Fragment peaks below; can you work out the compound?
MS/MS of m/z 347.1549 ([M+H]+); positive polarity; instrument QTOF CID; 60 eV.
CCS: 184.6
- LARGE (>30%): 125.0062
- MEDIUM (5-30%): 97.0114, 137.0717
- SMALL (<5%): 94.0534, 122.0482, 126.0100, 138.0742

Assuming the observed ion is [M+H]+, M is 347.1549 - 1.0073 = 346.1476 Da.
Of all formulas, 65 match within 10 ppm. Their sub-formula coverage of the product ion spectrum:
C12H17F3N8O -0.3 ppm, 100%
C17H22N4O2S +3.7 ppm, 99%
C19H20F2N2O2 -4.8 ppm, 100%
Explained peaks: C17H22N4O2S ties C12H17F3N8O. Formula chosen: C17H22N4O2S (+3.7 ppm, RDBE 9).
Fragment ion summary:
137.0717 C7H9N2O+, loss of C10H14N2OS
125.0062 C6H5OS+, loss of C11H18N4O
122.0482 C6H6N2O+, loss of C11H17N2OS
97.0114 C5H5S+, loss of C12H18N4O2
Substructures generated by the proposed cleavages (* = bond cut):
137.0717 *C(=O)c1cc(C(C)C)[nH]n1
125.0062 *C(=O)c1ccc(C)s1
97.0114 *c1ccc(C)s1
In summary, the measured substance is Cc1ccc(C(=O)N2CCN(C(=O)c3cc(C(C)C)[nH]n3)CC2)s1, of composition C17H22N4O2S.
